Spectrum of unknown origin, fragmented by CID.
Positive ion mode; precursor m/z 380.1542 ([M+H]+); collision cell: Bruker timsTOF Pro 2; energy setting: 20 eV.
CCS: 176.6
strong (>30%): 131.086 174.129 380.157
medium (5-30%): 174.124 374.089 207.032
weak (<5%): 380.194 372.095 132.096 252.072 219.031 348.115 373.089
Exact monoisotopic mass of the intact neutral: 379.1467
Which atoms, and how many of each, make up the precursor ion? C20H22N5OS+
Top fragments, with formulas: 131.086 C10H11+
Which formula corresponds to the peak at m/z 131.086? C10H11+
Which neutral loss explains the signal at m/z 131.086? C10H11N5OS
Provide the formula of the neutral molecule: C20H21N5OS
Number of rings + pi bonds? 13
What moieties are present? tertiary amine, benzene ring, thiophene, pyrimidine
Assigned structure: CN(Cc1nnc2n(C)c(=O)c3sccc3n12)C1CCCc2ccccc21
